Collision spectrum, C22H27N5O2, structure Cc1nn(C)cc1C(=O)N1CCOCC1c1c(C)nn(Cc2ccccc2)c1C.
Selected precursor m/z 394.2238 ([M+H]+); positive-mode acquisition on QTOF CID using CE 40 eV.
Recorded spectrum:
peak_list:
  91.0545: 100
  123.0559: 85
  166.0980: 24
  187.1236: 4
  208.1088: 9
  229.1340: 6
CCS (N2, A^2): 197.7
